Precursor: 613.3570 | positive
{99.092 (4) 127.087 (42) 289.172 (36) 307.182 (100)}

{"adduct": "[2M+H]+", "formula": "C17H23FN2O2", "precursor_ion": "C34H47F2N4O4+", "fragments": "307.182 C17H24FN2O2+, 127.087 C6H11N2O+, 99.092 C5H11N2+", "smiles": "CN1CCC(N2CCC(O)(Cc3cccc(F)c3)CC2)C1=O", "name": "3-{4-[(3-fluorophenyl)methyl]-4-hydroxypiperidin-1-yl}-1-methylpyrrolidin-2-one", "instrument": "Bruker timsTOF Pro 2", "collision_energy": "20/40/60 eV combined", "ccs": "234.6"}
